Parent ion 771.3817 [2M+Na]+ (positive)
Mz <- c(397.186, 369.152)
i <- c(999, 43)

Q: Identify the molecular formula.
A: C19H26N4O4
Q: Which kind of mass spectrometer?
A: Bruker timsTOF Pro 2
Q: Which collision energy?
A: 60 eV
Q: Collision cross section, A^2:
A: 279.5
